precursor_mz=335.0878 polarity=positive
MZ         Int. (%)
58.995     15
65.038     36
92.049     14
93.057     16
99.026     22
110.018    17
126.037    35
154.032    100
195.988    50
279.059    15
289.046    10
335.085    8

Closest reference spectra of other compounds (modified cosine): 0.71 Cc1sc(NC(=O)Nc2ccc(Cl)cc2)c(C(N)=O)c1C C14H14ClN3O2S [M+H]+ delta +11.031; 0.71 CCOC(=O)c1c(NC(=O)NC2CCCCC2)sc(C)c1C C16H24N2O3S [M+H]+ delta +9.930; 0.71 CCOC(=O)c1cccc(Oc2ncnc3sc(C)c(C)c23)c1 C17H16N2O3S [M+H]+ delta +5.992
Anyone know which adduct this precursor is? [M+H]+
Candidate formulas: C16H18N2O2S2 (-1.3 ppm), C9H20Cl2N4O5 (-1.7 ppm), C12H18ClF3O5 (+3.1 ppm), C12H21ClF2O4S (-3.6 ppm); 47 CHNOPSFCl formulas within 5 ppm
Which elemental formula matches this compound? C16H18N2O2S2
Peak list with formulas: 289.046 C14H13N2OS2+; 195.988 C8H6NOS2+; 154.032 C7H8NOS+; 126.037 C6H8NS+; 110.018 C6H6S+; 93.057 C6H7N+; 92.049 C6H6N+
Molecular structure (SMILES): N(C(=S)Nc1sc(C)c(C)c1C(=O)OCC)c1ccccc1
Instrument: Orbitrap ID-X, MSn scans merged into one pseudo-MS2
Energy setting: NCE 20/30/40/45/60 merged
